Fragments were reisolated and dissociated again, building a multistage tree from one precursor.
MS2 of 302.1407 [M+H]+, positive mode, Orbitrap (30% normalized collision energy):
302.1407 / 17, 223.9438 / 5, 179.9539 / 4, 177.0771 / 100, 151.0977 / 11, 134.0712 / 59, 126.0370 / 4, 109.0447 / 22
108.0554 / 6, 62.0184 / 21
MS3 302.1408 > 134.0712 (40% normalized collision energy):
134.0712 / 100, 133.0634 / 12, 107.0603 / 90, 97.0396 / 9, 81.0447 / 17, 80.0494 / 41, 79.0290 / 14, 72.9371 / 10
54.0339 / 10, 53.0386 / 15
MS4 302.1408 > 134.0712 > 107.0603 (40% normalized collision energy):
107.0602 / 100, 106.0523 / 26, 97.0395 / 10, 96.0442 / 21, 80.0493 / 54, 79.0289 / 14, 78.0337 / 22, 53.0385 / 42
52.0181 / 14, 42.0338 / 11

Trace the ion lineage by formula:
C15H17FN5O+ -(C8H9FN2O)-> C7H8N3+ -(CHN)-> C6H7N2+
1. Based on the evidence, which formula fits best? C15H16FN5O
2. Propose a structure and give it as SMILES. O=C(NCc1ccc(F)cc1)NC1CN(c2cnccn2)C1
